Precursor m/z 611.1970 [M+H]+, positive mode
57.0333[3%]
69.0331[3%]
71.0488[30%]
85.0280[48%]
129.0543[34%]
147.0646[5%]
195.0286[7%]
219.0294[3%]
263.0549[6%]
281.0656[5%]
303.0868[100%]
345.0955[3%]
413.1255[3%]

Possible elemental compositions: C28H34O15 (-0.1 ppm), C22H41ClFN2O10PS (+0.8 ppm), C19H40Cl2N8O6S2 (+1.3 ppm); 443 CHNOPSFCl formulas within 5 ppm
Elemental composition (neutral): C28H34O15
Annotate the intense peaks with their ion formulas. 303.0868 C16H15O6+; 129.0543 C6H9O3+; 85.0280 C4H5O2+
Identify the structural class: Phenylpropanoids and polyketides > Flavonoids > Flavonoid glycosides
Biosynthesis-based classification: Shikimates and Phenylpropanoids > Flavonoids > Flavanones
Please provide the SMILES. COc1ccc(C2CC(=O)c3c(O)cc(OC4OC(COC5OC(C)C(O)C(O)C5O)C(O)C(O)C4O)cc3O2)cc1O
Which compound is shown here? hesperidin
Occurrence, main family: Rutaceae
MS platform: Orbitrap ID-X
Energy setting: NCE 20%
